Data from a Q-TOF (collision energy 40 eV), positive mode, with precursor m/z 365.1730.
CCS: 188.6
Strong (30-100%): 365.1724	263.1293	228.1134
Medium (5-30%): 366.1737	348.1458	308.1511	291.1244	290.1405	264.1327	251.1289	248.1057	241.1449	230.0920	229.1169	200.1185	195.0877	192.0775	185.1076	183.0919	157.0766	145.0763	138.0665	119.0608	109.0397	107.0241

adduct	[M+H]+
formula	C19H20N6O2
neutral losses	H3N (ammonia) to 348.1458
smiles	Cn1c(N2CCC(c3nc4ccccc4[nH]3)CC2)c(C#N)c(=O)n(C)c1=O
